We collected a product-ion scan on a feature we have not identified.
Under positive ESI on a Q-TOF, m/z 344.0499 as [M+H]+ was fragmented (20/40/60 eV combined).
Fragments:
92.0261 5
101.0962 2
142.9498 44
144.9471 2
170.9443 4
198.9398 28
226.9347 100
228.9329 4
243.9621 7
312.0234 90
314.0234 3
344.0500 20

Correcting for [M+H]+, the parent compound comes out at 344.0499 - 1.0073 = 343.0426 Da.
Allowing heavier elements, C14H18BrNO4 fits at +2.1 ppm (RDBE 6).
Identify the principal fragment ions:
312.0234 C13H15BrNO3+, loss of methanol (CH4O)
243.9621 C8H7BrNO3+, loss of C6H12O
226.9347 C8H4BrO3+, loss of C6H15NO
198.9398 C7H4BrO2+, loss of C7H15NO2
170.9443 C6H4BrO+, loss of C8H15NO3
92.0261 C6H4O+, loss of C8H15BrNO3
Top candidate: 3-bromo-5-[(1-methoxy-3-methylbutan-2-yl)carbamoyl]benzoic acid, C14H18BrNO4, SMILES COCC(NC(=O)c1cc(Br)cc(C(=O)O)c1)C(C)C
